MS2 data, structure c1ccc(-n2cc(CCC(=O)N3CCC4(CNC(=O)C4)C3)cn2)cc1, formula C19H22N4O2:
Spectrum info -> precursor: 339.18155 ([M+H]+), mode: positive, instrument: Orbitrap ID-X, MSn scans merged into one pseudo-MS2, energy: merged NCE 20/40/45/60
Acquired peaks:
large: 157.07605 [C10H9N2+], 141.10225 [C7H13N2O+], 339.18172 [C19H23N4O2+], 199.08665 [C12H11N2O+], 95.04913 [C6H7O+] | medium: 77.03856 [C6H5+], 55.01786 [C3H3O+], 130.06514
